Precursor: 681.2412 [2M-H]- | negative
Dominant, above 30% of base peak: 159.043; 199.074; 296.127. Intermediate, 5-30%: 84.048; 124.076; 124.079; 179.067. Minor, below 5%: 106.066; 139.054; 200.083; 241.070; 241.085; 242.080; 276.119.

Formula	C17H18F3NO3
Precursor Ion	C34H35F6N2O6-
Smiles	O=C(O)C1(C(=O)N2CCCC(c3cccc(C(F)(F)F)c3)C2)CC1
Name	1-{3-[3-(trifluoromethyl)phenyl]piperidine-1-carbonyl}cyclopropane-1-carboxylic acid
Instrument	Bruker timsTOF Pro 2
Collision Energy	60 eV
Ccs	249.7
